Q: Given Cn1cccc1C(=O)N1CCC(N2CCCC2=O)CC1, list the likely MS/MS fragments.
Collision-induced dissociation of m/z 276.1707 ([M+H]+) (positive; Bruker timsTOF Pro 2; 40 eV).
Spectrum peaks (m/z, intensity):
[108.0450, 100] <C6H6NO+>;
[80.0495, 8] <C5H6N+>;
[124.0760, 6] <C7H10NO+>;
[195.1138, 2] <C10H15N2O2+>
Collision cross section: 162.3
